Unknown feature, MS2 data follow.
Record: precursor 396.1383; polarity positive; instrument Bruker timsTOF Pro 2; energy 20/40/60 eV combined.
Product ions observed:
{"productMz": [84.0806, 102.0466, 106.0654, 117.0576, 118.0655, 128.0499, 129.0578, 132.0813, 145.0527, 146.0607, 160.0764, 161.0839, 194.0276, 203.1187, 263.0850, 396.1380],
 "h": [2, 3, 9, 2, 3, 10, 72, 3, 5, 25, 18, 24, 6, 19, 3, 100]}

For [M+H]+ the neutral molecule weighs 396.1383 - 1.0073 = 395.1310.
138 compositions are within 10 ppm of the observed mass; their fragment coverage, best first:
C14H21N9OS2 -0.1 ppm, 100%
C19H15F2N7O +1.0 ppm, 100%
C21H21N3O3S +1.7 ppm, 100%
C16H16F3N7O2 -1.9 ppm, 100%
C13H17N9O6 +2.1 ppm, 100%
Coverage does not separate C21H21N3O3S from C13H17N9O6; the formula is C21H21N3O3S (+1.7 ppm, RDBE 13).
Fragment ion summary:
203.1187 C12H15N2O+, loss of C9H7NO2S
161.0839 C10H11NO+, loss of C11H11N2O2S
160.0764 C10H10NO+, loss of C11H12N2O2S
146.0607 C9H8NO+, loss of C12H14N2O2S
129.0578 C9H7N+, loss of C12H15N2O3S
128.0499 C9H6N+, loss of C12H16N2O3S
106.0654 C7H8N+, loss of C14H14N2O3S
Substructure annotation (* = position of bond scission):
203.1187 *N(CC)C1CCN(c2ccccc2)C1=O
161.0839 *C1CCN(c2ccccc2)C1=O
160.0764 *C1CCN(c2ccccc2)C1=O
146.0607 *CCN(C(*)=O)c1ccccc1
Output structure CCN(C1CCN(c2ccccc2)C1=O)S(=O)(=O)c1cccc2cnccc12, formula C21H21N3O3S.
